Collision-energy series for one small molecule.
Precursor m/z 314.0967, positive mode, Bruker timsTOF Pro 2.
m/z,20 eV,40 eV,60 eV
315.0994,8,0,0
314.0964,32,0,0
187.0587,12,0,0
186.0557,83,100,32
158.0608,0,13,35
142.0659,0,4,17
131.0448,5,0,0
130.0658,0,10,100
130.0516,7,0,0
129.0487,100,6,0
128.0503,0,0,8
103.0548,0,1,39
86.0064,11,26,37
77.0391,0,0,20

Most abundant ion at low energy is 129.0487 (C5H9N2S+); at high energy it is 130.0658 (C9H8N+).
adduct: [M+H]+
fragments: 186.0557 C11H8NO2+, 158.0608 C10H8NO+, 142.0659 C10H8N+, 130.0658 C9H8N+, 129.0487 C5H9N2S+, 86.0064 C3H4NS+, 77.0391 C6H5+
formula: C16H15N3O2S
name: 4-hydroxy-N,8-dimethyl-N-[(1,3-thiazol-2-yl)methyl]quinoline-3-carboxamide
smiles: Cc1cccc2c(O)c(C(=O)N(C)Cc3nccs3)cnc12
